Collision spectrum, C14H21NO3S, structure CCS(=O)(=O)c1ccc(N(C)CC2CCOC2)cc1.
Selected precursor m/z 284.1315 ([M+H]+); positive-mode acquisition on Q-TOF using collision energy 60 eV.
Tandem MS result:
91.055; 0.10 C7H7+
104.051; 0.08 C7H6N+
106.066; 0.19 C7H8N+
117.058; 0.13 C8H7N+
118.066; 0.43 C8H8N+
119.074; 1.00 C8H9N+
122.061; 0.16
130.066; 0.10 C9H8N+
131.074; 0.11 C9H9N+
132.081; 0.12 C9H10N+
144.082; 0.24 C10H10N+
154.033; 0.14 C7H8NOS+
